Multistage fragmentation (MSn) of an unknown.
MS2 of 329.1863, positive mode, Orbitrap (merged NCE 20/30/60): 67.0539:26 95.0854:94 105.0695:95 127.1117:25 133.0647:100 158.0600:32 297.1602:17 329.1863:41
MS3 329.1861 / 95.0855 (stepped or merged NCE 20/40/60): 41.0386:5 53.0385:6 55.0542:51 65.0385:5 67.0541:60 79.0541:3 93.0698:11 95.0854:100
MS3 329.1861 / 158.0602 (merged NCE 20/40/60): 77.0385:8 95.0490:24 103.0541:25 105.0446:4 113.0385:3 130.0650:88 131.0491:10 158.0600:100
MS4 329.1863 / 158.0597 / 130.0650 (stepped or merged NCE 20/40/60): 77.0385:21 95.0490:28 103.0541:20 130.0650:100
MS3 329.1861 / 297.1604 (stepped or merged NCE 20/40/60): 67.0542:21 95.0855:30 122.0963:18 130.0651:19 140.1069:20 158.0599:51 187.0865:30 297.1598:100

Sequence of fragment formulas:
C19H25N2O3+, minus C12H14N2O3 gives C7H11+
C19H25N2O3+, minus C9H17NO2 gives C10H8NO+, minus CO gives C9H8N+
C19H25N2O3+, minus CH4O gives C18H21N2O2+
Which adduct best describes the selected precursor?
[M+H]+
From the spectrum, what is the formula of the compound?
C19H24N2O3
Propose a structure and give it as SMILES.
COCCC1(c2nc(C3CCOc4ccccc43)no2)CCCC1
